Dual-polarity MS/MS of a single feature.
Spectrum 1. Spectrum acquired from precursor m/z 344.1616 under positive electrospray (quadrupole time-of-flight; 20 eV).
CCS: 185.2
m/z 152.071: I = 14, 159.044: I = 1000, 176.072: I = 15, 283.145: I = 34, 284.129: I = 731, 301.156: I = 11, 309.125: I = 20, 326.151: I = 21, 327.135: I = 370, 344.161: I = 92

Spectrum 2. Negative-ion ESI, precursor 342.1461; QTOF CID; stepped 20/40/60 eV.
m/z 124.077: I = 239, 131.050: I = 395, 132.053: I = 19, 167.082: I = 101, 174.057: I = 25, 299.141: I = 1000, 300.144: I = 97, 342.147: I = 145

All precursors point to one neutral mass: 343.1543 from 344.1616 as [M+H]+, 343.1534 from 342.1461 as [M-H]-.
FORMULA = C18H21N3O4
FRAGMENTS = from the [M-H]- precursor, 299.141 C17H19N2O3-; 167.082 C8H11N2O2-; 131.050 C9H7O-; 124.077 C7H10NO-
SMILES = Cc1cccc2cc(C(=O)NC3CCC(C(=O)NC(N)=O)CC3)oc12
